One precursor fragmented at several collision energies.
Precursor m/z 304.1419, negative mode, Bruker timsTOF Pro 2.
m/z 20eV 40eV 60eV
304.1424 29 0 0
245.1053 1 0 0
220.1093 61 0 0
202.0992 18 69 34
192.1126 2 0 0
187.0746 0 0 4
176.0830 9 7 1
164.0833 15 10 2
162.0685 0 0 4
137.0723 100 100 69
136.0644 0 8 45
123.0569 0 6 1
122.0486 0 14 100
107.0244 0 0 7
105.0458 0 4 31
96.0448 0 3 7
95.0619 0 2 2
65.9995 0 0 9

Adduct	[M-H]-
Formula	C14H19N5O3
Smiles	CCc1cc(O)nc(CN2CC(O)CC2c2nc(C)no2)n1
